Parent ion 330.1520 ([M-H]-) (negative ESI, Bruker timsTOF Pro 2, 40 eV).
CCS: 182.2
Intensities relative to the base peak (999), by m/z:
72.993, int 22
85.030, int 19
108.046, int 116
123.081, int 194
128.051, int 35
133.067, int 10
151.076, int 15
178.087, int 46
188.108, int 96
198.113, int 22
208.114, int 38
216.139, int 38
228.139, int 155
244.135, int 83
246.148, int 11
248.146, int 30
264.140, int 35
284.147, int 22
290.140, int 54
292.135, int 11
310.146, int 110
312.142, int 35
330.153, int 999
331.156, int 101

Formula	C16H23F2NO4
Smiles	CC(F)(F)C1(C(=O)N2CCC(C3CCC(C(=O)O)O3)CC2)CC1
